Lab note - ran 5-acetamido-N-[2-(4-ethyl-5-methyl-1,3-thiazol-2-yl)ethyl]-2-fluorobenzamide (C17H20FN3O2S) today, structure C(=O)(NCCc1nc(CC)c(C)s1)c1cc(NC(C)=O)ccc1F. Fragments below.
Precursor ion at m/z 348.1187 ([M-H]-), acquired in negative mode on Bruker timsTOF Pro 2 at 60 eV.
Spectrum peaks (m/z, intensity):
<mz>82.0305 90.0354 110.0423 111.0159 117.0444 118.0293 132.0459 136.0189 136.0215 140.0524 152.0527 153.0467 159.0562</mz>
<intensity>51 42 78 4 2 2 100 4 10 2 6 3 4</intensity>
<annotation>"" "C6H4N-" "C6H5FN-" "" "" "C7H4NO-" "C8H6NO-" "" "C7H3FNO-" "C7H7FNO-" "C8H7FNO-" "C7H6FN2O-" "C9H7N2O-"</annotation>
